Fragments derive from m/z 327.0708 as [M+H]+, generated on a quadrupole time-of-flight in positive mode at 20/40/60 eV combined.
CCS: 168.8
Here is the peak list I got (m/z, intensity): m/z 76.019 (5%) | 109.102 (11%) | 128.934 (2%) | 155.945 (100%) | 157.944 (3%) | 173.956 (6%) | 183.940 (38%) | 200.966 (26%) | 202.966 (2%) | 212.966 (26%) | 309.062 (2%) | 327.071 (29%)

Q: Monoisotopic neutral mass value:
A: 326.0630
Q: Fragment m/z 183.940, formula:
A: C6H3BrNO+
Q: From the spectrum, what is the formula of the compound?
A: C14H19BrN2O2
Q: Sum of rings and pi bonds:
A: 6
Q: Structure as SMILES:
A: N(CCC1CCOC(C)C1)C(=O)c1ncccc1Br
